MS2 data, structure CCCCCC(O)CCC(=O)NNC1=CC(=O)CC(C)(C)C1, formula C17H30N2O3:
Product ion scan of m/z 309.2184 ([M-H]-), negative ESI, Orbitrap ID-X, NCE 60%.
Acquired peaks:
41.998	14	CNO-
71.014	6
81.022	18	C4H3NO-
99.081	6	C6H11O-
122.061	100	C7H8NO-
137.084	34	C8H11NO-
138.092	50	C8H12NO-
153.103	43	C8H13N2O-
